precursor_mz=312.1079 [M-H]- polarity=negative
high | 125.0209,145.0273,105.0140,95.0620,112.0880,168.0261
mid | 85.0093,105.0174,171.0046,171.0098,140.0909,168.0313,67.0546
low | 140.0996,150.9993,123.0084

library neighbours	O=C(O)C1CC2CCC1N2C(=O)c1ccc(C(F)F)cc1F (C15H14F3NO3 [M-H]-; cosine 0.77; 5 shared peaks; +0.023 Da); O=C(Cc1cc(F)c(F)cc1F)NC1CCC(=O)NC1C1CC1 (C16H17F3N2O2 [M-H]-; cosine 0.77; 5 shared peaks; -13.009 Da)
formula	C13H14F3N5O
groups	amide; benzene ring; aryl fluoride
smiles	CCCC(NC(=O)Cc1cc(F)c(F)cc1F)c1nnn[nH]1
name	N-[1-(1H-1,2,3,4-tetrazol-5-yl)butyl]-2-(2,4,5-trifluorophenyl)acetamide
instrument	Bruker timsTOF Pro 2
collision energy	60 eV
ccs	172.8
